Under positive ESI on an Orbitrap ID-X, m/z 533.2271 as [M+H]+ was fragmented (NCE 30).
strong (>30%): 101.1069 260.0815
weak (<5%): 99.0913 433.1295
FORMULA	C29H27F3N6O
SMILES	Cc1ccc(C(=O)Nc2ccc(CN3CCN(C)CC3)c(C(F)(F)F)c2)cc1C#Cc1cnc2[nH]ncc2c1
